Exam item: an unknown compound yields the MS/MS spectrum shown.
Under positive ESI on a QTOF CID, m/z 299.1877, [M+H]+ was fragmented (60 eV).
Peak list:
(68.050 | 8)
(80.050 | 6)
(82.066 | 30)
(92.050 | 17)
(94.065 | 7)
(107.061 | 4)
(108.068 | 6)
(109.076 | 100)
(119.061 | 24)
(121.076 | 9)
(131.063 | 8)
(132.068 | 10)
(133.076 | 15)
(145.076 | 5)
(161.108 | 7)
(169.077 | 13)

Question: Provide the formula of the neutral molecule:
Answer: C17H22N4O
Question: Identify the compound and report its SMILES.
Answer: C1CCN(c2ccccc2NC(=O)Cn2nc(C)cc2C)C1
